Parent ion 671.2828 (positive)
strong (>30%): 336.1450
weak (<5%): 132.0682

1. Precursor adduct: [2M+H]+
2. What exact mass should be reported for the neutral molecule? 335.1369
3. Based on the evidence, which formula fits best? C17H21NO6
4. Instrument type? Bruker timsTOF Pro 2
5. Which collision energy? 20 eV
6. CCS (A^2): 246.4
